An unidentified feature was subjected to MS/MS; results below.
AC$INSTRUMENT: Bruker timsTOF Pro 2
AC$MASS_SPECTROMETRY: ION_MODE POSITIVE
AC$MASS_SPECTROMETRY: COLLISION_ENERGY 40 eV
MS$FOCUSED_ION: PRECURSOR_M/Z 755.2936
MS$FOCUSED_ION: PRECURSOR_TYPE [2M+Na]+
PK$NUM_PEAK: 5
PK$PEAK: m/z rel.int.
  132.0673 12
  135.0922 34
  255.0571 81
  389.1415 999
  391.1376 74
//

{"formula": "C20H22N4OS", "rdbe": "12", "smiles": "c1(C(=O)NC2CCCc3nn(C)cc32)sc(Cc2ccccc2)nc1C"}
